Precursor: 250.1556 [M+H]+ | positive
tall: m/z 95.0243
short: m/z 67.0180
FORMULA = C13H19N3O2
FRAGMENTS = 95.0243 C4H3N2O+
SMILES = CC(C)n1ccc(C(=O)N2CC(O)C3(CC3)C2)n1
INSTRUMENT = Bruker timsTOF Pro 2
COLLISION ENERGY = 60 eV
CCS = 157.7
